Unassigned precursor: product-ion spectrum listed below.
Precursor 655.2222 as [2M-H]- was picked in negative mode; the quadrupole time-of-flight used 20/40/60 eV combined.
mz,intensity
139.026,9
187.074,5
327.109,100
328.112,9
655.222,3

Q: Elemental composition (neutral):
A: C14H15F3N4O2
Q: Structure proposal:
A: CC(C)(C(=O)NCc1n[nH]c(=O)[nH]1)c1cccc(C(F)(F)F)c1
